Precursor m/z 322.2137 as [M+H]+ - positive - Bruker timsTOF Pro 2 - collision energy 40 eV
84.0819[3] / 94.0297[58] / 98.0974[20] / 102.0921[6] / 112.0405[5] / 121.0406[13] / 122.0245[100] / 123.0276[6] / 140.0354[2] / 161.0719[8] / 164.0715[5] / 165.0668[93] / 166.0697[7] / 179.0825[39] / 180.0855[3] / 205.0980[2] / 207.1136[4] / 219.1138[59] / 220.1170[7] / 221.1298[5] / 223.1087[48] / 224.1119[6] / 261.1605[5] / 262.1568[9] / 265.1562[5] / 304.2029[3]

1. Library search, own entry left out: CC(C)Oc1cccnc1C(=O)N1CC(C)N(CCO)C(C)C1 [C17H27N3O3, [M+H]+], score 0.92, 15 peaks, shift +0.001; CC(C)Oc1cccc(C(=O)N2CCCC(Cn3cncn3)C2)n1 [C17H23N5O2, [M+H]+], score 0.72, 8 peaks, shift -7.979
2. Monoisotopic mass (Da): 321.2052
3. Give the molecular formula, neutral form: C17H27N3O3
4. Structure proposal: CC(C)Oc1ccc(C(=O)N2CC(C)N(CCO)C(C)C2)nc1
5. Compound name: 2-[(2R,6S)-2,6-dimethyl-4-[5-(propan-2-yloxy)pyridine-2-carbonyl]piperazin-1-yl]ethan-1-ol
